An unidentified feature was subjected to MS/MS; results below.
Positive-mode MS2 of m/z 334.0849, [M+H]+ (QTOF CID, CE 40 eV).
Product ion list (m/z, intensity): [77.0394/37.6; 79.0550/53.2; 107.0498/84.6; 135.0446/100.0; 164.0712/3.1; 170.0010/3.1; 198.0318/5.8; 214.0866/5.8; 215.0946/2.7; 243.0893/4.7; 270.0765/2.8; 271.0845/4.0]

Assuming [M+H]+, subtracting the adduct gives 334.0849 - 1.0073 = 333.0776 Da for the neutral.
formula_candidates=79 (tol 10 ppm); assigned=C17H16ClNO4; error=+2.5 ppm; rdbe=10
Peak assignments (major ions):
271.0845 C15H13NO4+, loss of C2H4Cl
243.0893 C14H13NO3+, loss of C3H4ClO
214.0866 C13H12NO2+, loss of C4H5ClO2
198.0318 C9H9ClNO2+, loss of C8H8O2
170.0010 C7H5ClNO2+, loss of C10H12O2
135.0446 C8H7O2+, loss of C9H10ClNO2
107.0498 C7H7O+, loss of C10H10ClNO3
79.0550 C6H7+, loss of C11H10ClNO4
77.0394 C6H5+, loss of C11H12ClNO4; phenyl
Substructure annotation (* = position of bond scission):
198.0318 *Nc1cc2c(cc1Cl)OCCCO2
135.0446 *C(=O)c1ccoc1C1CC1
107.0498 *c1ccoc1C1CC1
Assigned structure O=C(Nc1cc2c(cc1Cl)OCCCO2)c1ccoc1C1CC1; molecular formula C17H16ClNO4.
